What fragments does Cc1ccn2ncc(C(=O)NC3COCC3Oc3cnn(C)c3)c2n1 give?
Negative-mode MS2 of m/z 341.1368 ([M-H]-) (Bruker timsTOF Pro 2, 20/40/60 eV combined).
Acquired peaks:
mz_array = [82.032,97.042,104.051,105.045,132.022,132.057,213.078,243.089,243.130,282.082,341.138]
intensity_array = [0.07,0.13,0.03,0.04,0.02,0.29,0.04,1.00,0.04,0.03,0.88]
ion = ["C4H4NO-","C4H5N2O-","","C6H5N2-","","C7H6N3-","C11H9N4O-","C12H11N4O2-","","","C16H17N6O3-"]
Collision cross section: 173.9
